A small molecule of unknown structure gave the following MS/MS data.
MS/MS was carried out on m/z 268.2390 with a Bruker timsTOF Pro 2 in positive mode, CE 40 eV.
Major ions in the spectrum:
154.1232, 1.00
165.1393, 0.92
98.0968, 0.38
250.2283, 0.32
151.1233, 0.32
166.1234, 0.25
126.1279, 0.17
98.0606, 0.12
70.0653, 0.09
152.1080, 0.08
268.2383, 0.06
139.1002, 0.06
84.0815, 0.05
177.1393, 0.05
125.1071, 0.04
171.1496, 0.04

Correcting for [M+H]+, the parent compound comes out at 268.2390 - 1.0073 = 267.2317 Da.
2 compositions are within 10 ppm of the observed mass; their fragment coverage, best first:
C15H29N3O +2.5 ppm, 99%
C8H26FN9 +8.2 ppm, 33%
Annotation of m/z 250.2283 as C15H28N3+ requires C15H29N3O; C8H26FN9 cannot supply it.
Looks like C15H29N3O is the answer: fragments fit, +2.5 ppm, RDBE 3.
Peak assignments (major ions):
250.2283 C15H28N3+, loss of water (H2O)
165.1393 C10H17N2+, loss of C5H13NO
154.1232 C9H16NO+, loss of C6H14N2
151.1233 C9H15N2+, loss of C6H15NO
98.0968 C6H12N+, loss of C9H18N2O
Explained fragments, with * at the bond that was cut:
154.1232 *C(=O)C1CCN(CC(C)C)C1
98.0968 *CC1CCCCN1
It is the C15H29N3O compound drawn as N(CC1CCCCN1)C(=O)C1CCN(CC(C)C)C1.
